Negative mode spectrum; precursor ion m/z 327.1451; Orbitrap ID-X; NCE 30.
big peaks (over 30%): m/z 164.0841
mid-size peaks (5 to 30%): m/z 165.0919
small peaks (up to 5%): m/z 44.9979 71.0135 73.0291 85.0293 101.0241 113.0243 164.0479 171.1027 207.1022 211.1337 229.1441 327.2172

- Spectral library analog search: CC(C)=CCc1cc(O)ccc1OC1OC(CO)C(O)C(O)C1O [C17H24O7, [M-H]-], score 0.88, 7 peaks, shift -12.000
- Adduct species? [M-H]-
- Which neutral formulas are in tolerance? C16H24O7 (+0.5 ppm), C9H24N6O5S (-1.6 ppm), C15H22F2N4S (-2.9 ppm); 23 CHNOPSFCl formulas within 5 ppm
- Predicted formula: C16H24O7
- Looking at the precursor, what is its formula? C16H23O7-
- Compound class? Organic oxygen compounds > Organooxygen compounds > Carbohydrates and carbohydrate conjugates
- Which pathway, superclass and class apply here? Terpenoids / Monoterpenoids
- Compound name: Zataroside B
- Structural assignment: Cc1cc(O)c(C(C)C)cc1OC1OC(CO)C(O)C(O)C1O
